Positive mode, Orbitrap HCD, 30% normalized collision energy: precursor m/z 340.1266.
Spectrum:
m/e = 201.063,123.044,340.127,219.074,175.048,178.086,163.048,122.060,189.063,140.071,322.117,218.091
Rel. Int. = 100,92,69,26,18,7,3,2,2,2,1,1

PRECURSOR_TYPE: [M+H]+. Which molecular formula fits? C16H16F3N3O2. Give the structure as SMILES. Cc1cc(C(=O)NC2CN(c3cc(C(F)(F)F)ccn3)C2)c(C)o1.
